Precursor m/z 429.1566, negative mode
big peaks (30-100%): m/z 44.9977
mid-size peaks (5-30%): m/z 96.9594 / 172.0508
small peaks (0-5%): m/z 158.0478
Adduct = [M+HCOO]-
Candidate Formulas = C19H25FO7 (-0.1 ppm), C16H30Cl2N2O4 (+0.3 ppm), C23H20N4O2 (-0.6 ppm); 50 CHNOPSFCl formulas within 5 ppm
Formula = C23H20N4O2
Smiles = O=C(NCCCn1nc(-c2ccncc2)ccc1=O)c1ccc2ccccc2c1
Instrument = Orbitrap ID-X
Collision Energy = NCE 60
